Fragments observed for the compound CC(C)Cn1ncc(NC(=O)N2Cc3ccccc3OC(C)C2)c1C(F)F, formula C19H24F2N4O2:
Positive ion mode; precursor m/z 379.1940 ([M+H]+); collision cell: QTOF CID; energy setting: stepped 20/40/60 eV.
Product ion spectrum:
107.0499 / 0.31
122.0356 / 0.10
140.0264 / 0.20
147.0814 / 0.10
160.0325 / 0.10
164.1079 / 0.20
177.0785 / 0.09
190.0872 / 0.08
196.0889 / 0.21
197.0857 / 0.09
216.0949 / 0.08
217.0913 / 0.07
233.1402 / 0.09
253.1465 / 0.37
273.1530 / 0.09
303.1253 / 0.07
323.1317 / 0.09
339.1822 / 0.13
359.1885 / 1.00
379.1941 / 0.63
Collision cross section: 188.0
